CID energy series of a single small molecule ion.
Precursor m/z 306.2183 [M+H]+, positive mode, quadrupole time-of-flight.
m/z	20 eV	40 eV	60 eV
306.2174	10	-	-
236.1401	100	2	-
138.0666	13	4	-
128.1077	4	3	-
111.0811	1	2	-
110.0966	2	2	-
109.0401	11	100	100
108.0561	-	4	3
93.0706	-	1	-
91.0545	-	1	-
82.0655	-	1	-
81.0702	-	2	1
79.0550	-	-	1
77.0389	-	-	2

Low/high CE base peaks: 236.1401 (C12H18N3O2+) / 109.0401 (C5H5N2O+).
fragments	236.1401 C12H18N3O2+, 138.0666 C6H8N3O+, 109.0401 C5H5N2O+
formula	C17H27N3O2
smiles	CCC(CC)n1nc(C)cc1C(=O)N1CC(C2CCOC2)C1
